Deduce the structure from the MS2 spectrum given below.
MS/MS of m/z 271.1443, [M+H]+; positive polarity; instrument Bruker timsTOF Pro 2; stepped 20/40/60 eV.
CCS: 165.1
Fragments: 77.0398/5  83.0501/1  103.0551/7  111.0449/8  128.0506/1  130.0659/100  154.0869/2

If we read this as [M+H]+, the neutral should be 271.1443 - 1.0073 = 270.1370 Da.
Candidates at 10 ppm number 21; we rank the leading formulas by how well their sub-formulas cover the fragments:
C16H18N2O2 +0.7 ppm, 100%
C9H15FN8O +6.4 ppm, 99%
C7H20FN6O2P +0.3 ppm, 94%
Rather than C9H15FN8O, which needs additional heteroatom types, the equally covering C16H18N2O2 is selected (+0.7 ppm, RDBE 9).
Assigned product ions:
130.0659 C9H8N+, loss of C7H11NO2
111.0449 C6H7O2+, loss of C10H12N2
77.0398 C6H5+, loss of C10H14N2O2; phenyl
Structural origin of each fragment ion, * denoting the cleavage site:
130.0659 *Cc1ccc2cc[nH]c2c1
111.0449 *C(=O)C1C2COCC21
This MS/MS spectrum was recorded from CN(Cc1ccc2cc[nH]c2c1)C(=O)C1C2COCC21, which has the formula C16H18N2O2.
Stereoisomers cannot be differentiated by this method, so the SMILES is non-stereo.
